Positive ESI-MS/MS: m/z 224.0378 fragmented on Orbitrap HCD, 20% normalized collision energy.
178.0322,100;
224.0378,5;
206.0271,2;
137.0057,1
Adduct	[M+H]+
Formula	C10H9NO3S
Groups	carboxylic acid; benzene ring
Smiles	CC(C(=O)O)n1sc2ccccc2c1=O
